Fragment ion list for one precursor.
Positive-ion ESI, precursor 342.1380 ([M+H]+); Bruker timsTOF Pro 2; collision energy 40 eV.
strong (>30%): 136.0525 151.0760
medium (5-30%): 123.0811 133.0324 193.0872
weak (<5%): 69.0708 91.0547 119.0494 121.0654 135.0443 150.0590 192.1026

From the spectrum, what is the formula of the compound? C16H23NO5S
Give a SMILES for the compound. COc1cc(C)ccc1OCCC(=O)NC1(C)CCS(=O)(=O)C1
